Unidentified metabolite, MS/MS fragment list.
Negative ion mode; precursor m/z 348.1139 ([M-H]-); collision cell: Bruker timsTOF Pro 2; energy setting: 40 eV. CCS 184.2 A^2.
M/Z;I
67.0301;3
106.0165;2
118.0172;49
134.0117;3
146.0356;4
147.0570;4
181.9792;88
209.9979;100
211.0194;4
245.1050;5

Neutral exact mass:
349.1209
Suggest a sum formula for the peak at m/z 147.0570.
C8H7N2O-
What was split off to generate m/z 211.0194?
C7H11N3
Neutral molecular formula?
C15H19N5O3S
Equivalents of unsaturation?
9
Substructure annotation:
sulfonamide; pyridine; pyrazole
Connectivity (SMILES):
C(C(C)CNS(=O)(=O)c1cnc2onc(CC)c2c1)n1cccn1
